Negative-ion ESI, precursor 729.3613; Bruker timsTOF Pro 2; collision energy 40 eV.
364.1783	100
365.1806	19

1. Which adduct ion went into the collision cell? [2M-H]-
2. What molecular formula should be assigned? C20H23N5O2
